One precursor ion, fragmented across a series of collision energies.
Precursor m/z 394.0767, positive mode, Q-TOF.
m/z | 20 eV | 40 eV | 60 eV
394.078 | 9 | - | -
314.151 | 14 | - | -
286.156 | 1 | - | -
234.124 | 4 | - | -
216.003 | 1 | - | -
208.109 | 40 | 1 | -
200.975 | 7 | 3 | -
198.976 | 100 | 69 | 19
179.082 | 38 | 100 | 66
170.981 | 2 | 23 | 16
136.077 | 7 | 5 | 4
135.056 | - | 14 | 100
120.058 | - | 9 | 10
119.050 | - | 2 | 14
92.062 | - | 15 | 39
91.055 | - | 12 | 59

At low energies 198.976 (C8H8BrO+) dominates the spectrum; 135.056 (C7H7N2O+) does so at high energies.
adduct	[M+H]+
fragments	314.151 C17H20N3O3+; 208.109 C10H14N3O2+; 198.976 C8H8BrO+; 179.082 C9H11N2O2+; 170.981 C7H8Br+; 135.056 C7H7N2O+; 119.050 C8H7O+; 92.062 C7H8+
formula	C17H20BrN3O3
smiles	CC1Cc2c(C(=O)N3CCCc4oc(Br)cc4C3)n[nH]c2C(C)O1
